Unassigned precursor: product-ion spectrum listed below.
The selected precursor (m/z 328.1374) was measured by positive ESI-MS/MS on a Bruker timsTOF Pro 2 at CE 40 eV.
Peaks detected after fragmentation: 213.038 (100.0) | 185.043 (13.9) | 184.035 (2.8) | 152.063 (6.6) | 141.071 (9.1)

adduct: [M+H]+
precursor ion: C19H22NO2S+
fragments: 213.038 C13H9OS+, 185.043 C12H9S+
formula: C19H21NO2S
groups: amide, alcohol, benzene ring, thiophene
smiles: C=CCC(CO)CNC(=O)c1cc2c(s1)-c1ccccc1CC2
